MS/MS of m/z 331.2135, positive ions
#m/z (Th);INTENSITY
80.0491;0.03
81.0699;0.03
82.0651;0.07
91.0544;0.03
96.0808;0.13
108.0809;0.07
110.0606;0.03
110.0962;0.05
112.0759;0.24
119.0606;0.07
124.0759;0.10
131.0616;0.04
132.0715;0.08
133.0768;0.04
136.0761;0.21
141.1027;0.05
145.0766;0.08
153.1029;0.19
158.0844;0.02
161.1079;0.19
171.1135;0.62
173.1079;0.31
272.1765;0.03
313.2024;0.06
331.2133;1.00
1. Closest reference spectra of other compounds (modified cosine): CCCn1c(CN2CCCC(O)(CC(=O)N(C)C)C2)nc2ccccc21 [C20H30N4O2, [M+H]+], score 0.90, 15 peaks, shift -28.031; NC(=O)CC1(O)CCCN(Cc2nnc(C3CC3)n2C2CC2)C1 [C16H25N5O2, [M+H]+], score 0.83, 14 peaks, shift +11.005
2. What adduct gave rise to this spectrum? [M+H]+
3. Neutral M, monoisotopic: 330.2056
4. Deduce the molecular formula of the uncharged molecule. C18H26N4O2
5. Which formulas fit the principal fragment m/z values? 173.1079 C11H13N2+, 171.1135 C8H15N2O2+, 161.1079 C10H13N2+, 153.1029 C8H13N2O+, 136.0761 C8H10NO+, 124.0759 C7H10NO+, 112.0759 C6H10NO+, 96.0808 C6H10N+
6. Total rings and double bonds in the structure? 8
7. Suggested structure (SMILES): CCCn1c(CN2CCCC(O)(CC(N)=O)C2)nc2ccccc21
8. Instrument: Bruker timsTOF Pro 2
9. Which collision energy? 20/40/60 eV combined
10. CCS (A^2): 178.0
